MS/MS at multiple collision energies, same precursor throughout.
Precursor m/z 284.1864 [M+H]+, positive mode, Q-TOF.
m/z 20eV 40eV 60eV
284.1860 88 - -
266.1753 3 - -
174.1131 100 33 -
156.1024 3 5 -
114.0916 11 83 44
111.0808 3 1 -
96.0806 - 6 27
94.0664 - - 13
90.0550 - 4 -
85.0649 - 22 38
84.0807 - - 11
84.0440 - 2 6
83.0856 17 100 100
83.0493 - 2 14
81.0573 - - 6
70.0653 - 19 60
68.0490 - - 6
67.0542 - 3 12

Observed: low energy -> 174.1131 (C8H16NO3+) base peak; high energy -> 83.0856 (C6H11+) base peak.
Peak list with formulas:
174.1131 C8H16NO3+; 114.0916 C6H12NO+; 96.0806 C6H10N+; 94.0664 C6H8N+; 85.0649 C5H9O+; 84.0807 C5H10N+; 83.0856 C6H11+; 83.0493 C5H7O+
Which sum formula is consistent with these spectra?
C15H25NO4
What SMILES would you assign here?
O=C(O)CCN(CC1CCCO1)C(=O)C1CCCCC1
